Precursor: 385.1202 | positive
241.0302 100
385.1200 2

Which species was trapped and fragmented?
[M+H]+
Molecule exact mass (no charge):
384.1119
Anyone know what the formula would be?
C18H19F3N2O2S
Determine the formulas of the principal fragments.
241.0302 C12H8F3S+
Structure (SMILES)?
CNC(=O)C1CN(Cc2ccc(-c3ccc(C(F)(F)F)cc3)s2)CCO1
MS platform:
Bruker timsTOF Pro 2
CE:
20 eV
Collision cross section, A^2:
194.7
